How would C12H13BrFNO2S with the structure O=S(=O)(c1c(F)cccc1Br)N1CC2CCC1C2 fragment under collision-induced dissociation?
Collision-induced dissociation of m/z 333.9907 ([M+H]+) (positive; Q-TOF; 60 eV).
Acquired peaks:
{68.0506 = 12; 74.0158 = 3; 77.0395 = 7; 79.0555 = 23; 81.0710 = 17; 82.0659 = 2; 93.0142 = 5; 94.0222 = 65; 110.0172 = 4; 110.9255 = 2; 113.9943 = 4; 152.9343 = 12; 160.9402 = 40; 172.9404 = 100; 188.9357 = 22; 200.9464 = 23; 236.9023 = 3}
Collision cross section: 153.3
